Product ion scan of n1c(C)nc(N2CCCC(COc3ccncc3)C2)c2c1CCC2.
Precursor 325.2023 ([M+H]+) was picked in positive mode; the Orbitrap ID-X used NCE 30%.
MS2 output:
230.1646	100
216.1495	45
176.1177	10
325.2021	7
